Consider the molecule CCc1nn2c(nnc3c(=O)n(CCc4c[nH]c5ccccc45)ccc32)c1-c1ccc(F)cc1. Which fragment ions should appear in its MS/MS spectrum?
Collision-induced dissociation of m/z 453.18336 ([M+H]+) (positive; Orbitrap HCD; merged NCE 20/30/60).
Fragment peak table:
m/z | 117.06944 | 143.07257 | 144.08035 | 310.10981 | 453.18375
INTENSITY | 0.07 | 0.05 | 1.00 | 0.06 | 0.06
ann | - | - | C10H10N+ | C16H13FN5O+ | C26H22FN6O+
